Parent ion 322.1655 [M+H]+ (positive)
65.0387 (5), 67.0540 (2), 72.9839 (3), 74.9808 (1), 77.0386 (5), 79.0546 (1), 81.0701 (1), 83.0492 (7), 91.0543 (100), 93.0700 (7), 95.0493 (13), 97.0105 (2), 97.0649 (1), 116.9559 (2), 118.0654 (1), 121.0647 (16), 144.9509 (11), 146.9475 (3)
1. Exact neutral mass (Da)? 321.1576
2. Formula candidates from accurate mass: C18H27NS2 (-0.8 ppm), C13H19F4N5 (+1.8 ppm), C17H23NO5 (+1.9 ppm), C12H24ClN5O3 (+4.5 ppm), C10H20FN7O4 (+6.7 ppm); 26 CHNOPSFCl formulas within 10 ppm
3. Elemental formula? C17H23NO5
4. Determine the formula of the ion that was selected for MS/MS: C17H24NO5+
5. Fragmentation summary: 121.0647 C8H9O+, 95.0493 C6H7O+, 91.0543 C7H7+
6. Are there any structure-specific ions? 91.0543 = benzyl/tropylium, 77.0386 = phenyl
7. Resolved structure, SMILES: COc1ccccc1CC(=O)NCC(C(=O)O)C1CCOCC1
8. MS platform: Bruker timsTOF Pro 2
9. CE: 60 eV
10. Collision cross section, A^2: 174.3
